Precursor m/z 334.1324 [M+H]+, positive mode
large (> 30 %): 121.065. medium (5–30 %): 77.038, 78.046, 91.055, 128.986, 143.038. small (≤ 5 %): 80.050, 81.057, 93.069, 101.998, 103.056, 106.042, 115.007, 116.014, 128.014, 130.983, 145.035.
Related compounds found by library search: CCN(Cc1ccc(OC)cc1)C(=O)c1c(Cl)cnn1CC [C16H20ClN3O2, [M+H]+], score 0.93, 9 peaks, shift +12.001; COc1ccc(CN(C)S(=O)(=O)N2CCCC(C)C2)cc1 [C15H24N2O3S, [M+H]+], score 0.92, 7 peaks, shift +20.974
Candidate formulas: C10H20ClN9S (+0.1 ppm), C17H20ClN3O2 (+2.2 ppm), C12H20FN5O3S (-5.9 ppm), C10H14F3N9O (-6.7 ppm); 59 CHNOPSFCl formulas within 10 ppm
What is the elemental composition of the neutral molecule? C17H20ClN3O2
Q: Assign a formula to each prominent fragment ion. 128.986 C4H2ClN2O+, 121.065 C8H9O+, 115.007 C4H4ClN2+, 91.055 C7H7+, 78.046 C6H6+, 77.038 C6H5+
SMILES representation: CCn1ncc(Cl)c1C(=O)N(Cc1ccc(OC)cc1)C1CC1
MS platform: Bruker timsTOF Pro 2
CE: 60 eV
CCS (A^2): 177.5
